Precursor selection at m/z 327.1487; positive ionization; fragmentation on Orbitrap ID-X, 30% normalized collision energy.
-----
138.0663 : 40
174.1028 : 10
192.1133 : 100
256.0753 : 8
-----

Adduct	[M+H]+
Formula	C14H22N4O3S
Precursor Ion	C14H23N4O3S+
Fragments	192.1133 C10H14N3O+; 174.1028 C10H12N3+; 138.0663 C6H8N3O+
Rdbe	6
Name	{2-[4-(pyrrolidine-1-sulfonyl)piperidin-1-yl]pyrimidin-4-yl}methanol
Smiles	O=S(=O)(C1CCN(c2nccc(CO)n2)CC1)N1CCCC1
